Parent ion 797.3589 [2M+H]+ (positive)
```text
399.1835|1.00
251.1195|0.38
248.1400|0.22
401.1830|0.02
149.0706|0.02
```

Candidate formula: C21H23FN4O3. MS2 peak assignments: 251.1195 C13H16FN2O2+. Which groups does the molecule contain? amide; urea; benzene ring; aryl fluoride. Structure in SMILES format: CCCC(NC(=O)NCc1ccc(F)cc1)C(=O)Nc1ccc2oc(C)nc2c1. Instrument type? Bruker timsTOF Pro 2. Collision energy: 20 eV. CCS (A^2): 274.8.
